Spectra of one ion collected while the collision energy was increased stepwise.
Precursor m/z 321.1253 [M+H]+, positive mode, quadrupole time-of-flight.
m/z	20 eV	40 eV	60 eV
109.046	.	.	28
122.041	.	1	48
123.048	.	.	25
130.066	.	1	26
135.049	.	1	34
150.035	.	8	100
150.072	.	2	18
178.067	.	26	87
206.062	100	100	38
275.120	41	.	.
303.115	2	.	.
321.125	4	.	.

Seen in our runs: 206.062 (C11H9FNO2+) tops the low-energy scan, 150.035 (C8H5FNO+) tops the high-energy scan.
Formula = C16H17FN2O4
Smiles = O=C(NC1(C(=O)O)CCC1)c1cc(N2CCCC2=O)ccc1F
